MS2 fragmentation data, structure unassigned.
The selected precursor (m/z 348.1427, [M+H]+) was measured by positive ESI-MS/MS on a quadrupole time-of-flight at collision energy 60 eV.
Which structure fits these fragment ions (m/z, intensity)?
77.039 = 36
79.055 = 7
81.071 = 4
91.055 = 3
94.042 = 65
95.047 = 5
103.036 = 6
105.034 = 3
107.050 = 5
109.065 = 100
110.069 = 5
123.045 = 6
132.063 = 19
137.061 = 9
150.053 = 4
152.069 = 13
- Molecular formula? C16H20F3NO4
- Deduced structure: COc1cccc(C(C(=O)O)N2CCC(OC)(C(F)(F)F)CC2)c1
- Name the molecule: 2-[4-methoxy-4-(trifluoromethyl)piperidin-1-yl]-2-(3-methoxyphenyl)acetic acid
